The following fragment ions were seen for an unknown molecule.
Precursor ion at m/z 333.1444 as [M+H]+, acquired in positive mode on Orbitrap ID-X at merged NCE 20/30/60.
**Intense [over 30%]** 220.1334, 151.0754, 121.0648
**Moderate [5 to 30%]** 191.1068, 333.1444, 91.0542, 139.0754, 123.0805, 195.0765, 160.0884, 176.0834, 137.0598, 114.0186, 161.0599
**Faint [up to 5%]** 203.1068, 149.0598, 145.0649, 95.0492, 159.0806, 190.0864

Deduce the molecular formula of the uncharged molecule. C17H20N2O5
Name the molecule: 2-{[2-(2,5-dimethoxyphenyl)pyrrolidin-1-yl]methyl}-1,3-oxazole-4-carboxylic acid
Structure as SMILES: c1oc(CN2CCCC2c2cc(OC)ccc2OC)nc1C(=O)O
